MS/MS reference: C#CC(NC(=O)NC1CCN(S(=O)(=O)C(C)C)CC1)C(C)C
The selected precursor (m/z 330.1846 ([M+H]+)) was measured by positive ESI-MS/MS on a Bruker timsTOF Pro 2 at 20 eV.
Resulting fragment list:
- 79.054 -> 3 C6H7+
- 81.070 -> 8 C6H9+
- 84.081 -> 10 C5H10N+
- 98.097 -> 47 C6H12N+
- 112.022 -> 2 C5H6NS+
- 127.087 -> 13 C6H11N2O+
- 135.045 -> 4
- 148.043 -> 17 C5H10NO2S+
- 190.090 -> 44 C8H16NO2S+
- 192.087 -> 3
- 207.117 -> 100 C8H19N2O2S+
- 209.114 -> 7
- 233.097 -> 2 C9H17N2O3S+
- 330.184 -> 12 C15H28N3O3S+
